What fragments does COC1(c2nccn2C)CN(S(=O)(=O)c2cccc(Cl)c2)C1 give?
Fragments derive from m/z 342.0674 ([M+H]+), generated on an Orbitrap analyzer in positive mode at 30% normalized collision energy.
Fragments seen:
- 342.067; 5 [C14H17ClN3O3S+]
- 310.041; 32 [C13H13ClN3O2S+]
- 139.086; 100 [C7H11N2O+]
- 135.079; 67 [C7H9N3+]
- 134.071; 93 [C7H8N3+]
- 108.068; 63 [C6H8N2+]
- 107.060; 48 [C6H7N2+]
